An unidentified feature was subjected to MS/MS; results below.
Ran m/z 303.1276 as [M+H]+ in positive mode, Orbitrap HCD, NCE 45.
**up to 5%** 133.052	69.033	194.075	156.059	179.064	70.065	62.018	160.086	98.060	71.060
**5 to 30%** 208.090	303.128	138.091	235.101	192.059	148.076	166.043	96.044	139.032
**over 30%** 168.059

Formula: C15H18N4OS
Smiles: c1ccc(OCC2CN(c3cc(C)nc(SC)n3)C2)cn1
